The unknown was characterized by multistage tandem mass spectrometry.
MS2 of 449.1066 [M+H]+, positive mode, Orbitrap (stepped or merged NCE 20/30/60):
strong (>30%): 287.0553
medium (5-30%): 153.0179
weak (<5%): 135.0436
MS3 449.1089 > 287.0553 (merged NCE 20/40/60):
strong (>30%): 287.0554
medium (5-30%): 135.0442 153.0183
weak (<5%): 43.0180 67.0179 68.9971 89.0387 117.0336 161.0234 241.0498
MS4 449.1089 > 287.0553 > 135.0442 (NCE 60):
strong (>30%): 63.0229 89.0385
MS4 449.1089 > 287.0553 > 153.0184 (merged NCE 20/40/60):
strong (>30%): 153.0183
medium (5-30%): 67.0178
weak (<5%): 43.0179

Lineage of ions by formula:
C21H21O11+ -(C6H10O5)-> C15H11O6+ -(C7H4O4)-> C8H7O2+
Formula	C21H20O11
Np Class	Shikimates and Phenylpropanoids / Flavonoids
Smiles	O=c1cc(-c2ccc(O)c(O)c2)oc2cc(OC3OC(CO)C(O)C(O)C3O)cc(O)c12
Name	Cynaroside
Reported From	Cynara cardunculus, Olea europaea, among others
